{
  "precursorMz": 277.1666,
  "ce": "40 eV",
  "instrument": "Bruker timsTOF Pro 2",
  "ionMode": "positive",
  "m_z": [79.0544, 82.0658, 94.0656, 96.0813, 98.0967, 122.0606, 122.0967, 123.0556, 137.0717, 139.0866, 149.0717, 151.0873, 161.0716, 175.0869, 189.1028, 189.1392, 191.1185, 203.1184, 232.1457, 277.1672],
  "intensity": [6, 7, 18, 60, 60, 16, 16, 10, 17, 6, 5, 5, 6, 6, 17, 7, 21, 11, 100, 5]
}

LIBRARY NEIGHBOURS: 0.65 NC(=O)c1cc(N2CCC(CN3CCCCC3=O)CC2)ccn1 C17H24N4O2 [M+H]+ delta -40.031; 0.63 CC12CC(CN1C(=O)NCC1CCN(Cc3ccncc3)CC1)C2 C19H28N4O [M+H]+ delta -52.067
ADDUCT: [M+H]+
FORMULA: C14H20N4O2
FRAGMENTS: 232.1457 C13H18N3O+, 191.1185 C11H15N2O+, 189.1028 C11H13N2O+, 137.0717 C7H9N2O+, 122.0606 C7H8NO+, 98.0967 C6H12N+, 96.0813 C6H10N+, 94.0656 C6H8N+
NEUTRAL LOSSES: CH3NO (formamide (or NH3 + CO)) to 232.1457
GROUPS: amide; pyridine; piperidine
SMILES: CC(=O)N1CCC(CNc2ccnc(C(N)=O)c2)CC1
